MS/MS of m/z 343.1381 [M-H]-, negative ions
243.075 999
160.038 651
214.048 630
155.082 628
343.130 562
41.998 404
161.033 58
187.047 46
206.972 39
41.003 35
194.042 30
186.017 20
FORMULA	C15H19F3N4O2
SMILES	CC(C)CNC(=O)N1CCN(c2ccnc(C(F)(F)F)c2)C(=O)C1
NAME	N-(2-Methylpropyl)-3-oxo-4-[2-(trifluoromethyl)pyridin-4-yl]piperazine-1-carboxamide
INSTRUMENT	Orbitrap ID-X, MSn scans merged into one pseudo-MS2
COLLISION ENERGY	merged NCE 20/30/40/60
